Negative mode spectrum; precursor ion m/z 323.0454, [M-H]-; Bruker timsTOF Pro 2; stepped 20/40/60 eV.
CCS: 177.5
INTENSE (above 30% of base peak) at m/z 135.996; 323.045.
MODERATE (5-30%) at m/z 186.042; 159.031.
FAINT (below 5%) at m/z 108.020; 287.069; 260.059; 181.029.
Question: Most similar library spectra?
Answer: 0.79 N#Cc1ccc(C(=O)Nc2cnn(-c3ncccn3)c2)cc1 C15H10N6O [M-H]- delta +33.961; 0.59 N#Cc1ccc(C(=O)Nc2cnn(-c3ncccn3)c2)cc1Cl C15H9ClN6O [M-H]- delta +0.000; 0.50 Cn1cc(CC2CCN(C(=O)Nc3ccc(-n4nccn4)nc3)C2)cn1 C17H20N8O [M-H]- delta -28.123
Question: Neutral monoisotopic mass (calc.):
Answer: 324.0526
Question: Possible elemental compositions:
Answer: C15H9ClN6O (+0.1 ppm), C8H16F3N2O4PS (+1.9 ppm), C13H13F4O3P (-3.6 ppm), C9H13FN4O6S (-4.0 ppm); 99 CHNOPSFCl formulas within 10 ppm
Question: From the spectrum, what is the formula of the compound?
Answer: C15H9ClN6O
Question: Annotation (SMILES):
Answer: c1cc(C#N)cc(C(=O)Nc2cnn(-c3ncccn3)c2)c1Cl
